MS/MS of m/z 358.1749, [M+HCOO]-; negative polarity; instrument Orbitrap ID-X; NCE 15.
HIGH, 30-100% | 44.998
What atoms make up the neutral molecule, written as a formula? C14H19N9. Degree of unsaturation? 10. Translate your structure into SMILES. Cc1nnc2ccc(N3CC(N(C)CCn4ccnn4)C3)nn12.
